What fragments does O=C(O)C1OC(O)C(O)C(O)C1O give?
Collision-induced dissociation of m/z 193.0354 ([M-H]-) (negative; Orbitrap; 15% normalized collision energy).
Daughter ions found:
abundant (over 30%)	59.013,72.993,89.024,103.003,113.024,131.034,193.035
less abundant (5 to 30%)	71.013,73.029,85.029,101.024,133.013,157.014
